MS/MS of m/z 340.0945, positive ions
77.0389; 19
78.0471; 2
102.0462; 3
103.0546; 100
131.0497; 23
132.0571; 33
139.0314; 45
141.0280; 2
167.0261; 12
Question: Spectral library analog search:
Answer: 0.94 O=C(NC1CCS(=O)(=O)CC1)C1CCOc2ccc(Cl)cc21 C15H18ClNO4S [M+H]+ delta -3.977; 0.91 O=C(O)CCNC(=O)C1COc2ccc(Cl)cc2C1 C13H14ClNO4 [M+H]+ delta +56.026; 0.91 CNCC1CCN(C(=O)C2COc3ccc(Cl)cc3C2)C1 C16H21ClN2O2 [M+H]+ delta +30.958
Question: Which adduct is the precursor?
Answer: [M+H]+
Question: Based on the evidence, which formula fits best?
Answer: C16H18ClNO5
Question: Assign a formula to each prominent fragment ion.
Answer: 167.0261 C9H8ClO+; 139.0314 C8H8Cl+; 131.0497 C9H7O+; 103.0546 C8H7+; 77.0389 C6H5+
Question: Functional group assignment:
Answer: amide, alcohol, benzene ring, aryl chloride
Question: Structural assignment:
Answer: c1ccc2c(c1Cl)OCCC2NC(=O)C1=CC(O)C(O)C(O)C1
Question: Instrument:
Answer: Bruker timsTOF Pro 2
Question: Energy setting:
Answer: 60 eV
Question: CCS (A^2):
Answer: 181.4
